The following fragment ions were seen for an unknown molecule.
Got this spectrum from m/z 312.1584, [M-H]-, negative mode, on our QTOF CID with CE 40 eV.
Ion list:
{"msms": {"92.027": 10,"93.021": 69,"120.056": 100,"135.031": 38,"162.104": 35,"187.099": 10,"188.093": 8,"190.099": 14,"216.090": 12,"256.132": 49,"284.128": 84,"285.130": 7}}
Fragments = 284.128 C13H14N7O-, 256.132 C12H14N7-, 187.099 C10H11N4-, 135.031 C5H3N4O-, 120.056 C6H6N3-, 93.021 C3HN4-, 92.027 C4H2N3-
Formula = C15H19N7O
Rdbe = 10
Groups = amide; pyrrolidine; pyrimidine
Smiles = O=C(NC1(c2nnc[nH]2)CCC1)c1ccnc(N2CCCC2)n1
